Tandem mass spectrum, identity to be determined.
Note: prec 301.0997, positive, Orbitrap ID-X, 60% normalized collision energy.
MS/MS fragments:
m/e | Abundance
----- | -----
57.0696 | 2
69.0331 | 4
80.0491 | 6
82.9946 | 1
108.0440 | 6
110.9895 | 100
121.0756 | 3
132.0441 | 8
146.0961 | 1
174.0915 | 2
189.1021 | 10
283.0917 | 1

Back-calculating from [M+H]+, 301.0997 - 1.0073 yields a neutral mass of 300.0924 Da.
24 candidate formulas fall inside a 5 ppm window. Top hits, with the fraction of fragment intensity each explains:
C9H13FN8OS +2.4 ppm, 91%
C16H16N2O2S -2.7 ppm, 98%
C7H18FN6O2PS -3.1 ppm, 99%
Tie-break: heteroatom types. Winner C16H16N2O2S (-2.7 ppm, RDBE 10); runner-up C7H18FN6O2PS needs more element kinds.
Subformula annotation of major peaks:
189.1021 C11H13N2O+, loss of C5H4OS
132.0441 C8H6NO+, loss of C8H11NOS
110.9895 C5H3OS+, loss of C11H14N2O
69.0331 C4H5O+, loss of C12H12N2OS
Match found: C16H16N2O2S / N1(c2ccc(NC(=O)c3ccsc3)cc2C)CCCC1=O
